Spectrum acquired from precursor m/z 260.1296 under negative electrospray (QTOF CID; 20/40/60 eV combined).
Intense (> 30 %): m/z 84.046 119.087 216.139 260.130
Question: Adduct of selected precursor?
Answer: [M-H]-
Question: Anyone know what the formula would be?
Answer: C15H19NO3
Question: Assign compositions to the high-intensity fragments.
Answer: 216.139 C14H18NO-, 119.087 C9H11-, 84.046 C4H6NO-
Question: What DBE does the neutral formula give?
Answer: 7
Question: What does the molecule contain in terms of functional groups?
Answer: carboxylic acid; amide; benzene ring
Question: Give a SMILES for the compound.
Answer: Cc1ccc(CCNC(=O)C2(C(=O)O)CC2)c(C)c1
